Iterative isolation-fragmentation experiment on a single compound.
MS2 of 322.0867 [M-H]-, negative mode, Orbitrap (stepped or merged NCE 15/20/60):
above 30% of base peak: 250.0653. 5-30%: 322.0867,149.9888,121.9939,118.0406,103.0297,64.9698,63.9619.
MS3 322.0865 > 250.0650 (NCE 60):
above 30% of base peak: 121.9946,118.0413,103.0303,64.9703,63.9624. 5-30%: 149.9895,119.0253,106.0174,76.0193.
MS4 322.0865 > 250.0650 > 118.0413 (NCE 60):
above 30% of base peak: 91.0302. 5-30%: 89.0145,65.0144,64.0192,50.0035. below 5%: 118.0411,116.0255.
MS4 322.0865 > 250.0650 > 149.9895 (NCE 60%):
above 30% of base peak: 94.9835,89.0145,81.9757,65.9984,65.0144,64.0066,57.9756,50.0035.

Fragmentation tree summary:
C14H16N3O4S- -(C3H4O2)-> C11H12N3O2S- -(C5H10NO)-> C6H2N2OS-
{"formula": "C14H17N3O4S", "smiles": "N#Cc1cncc(S(=O)(=O)N(CCC(=O)O)C2CCCC2)c1"}
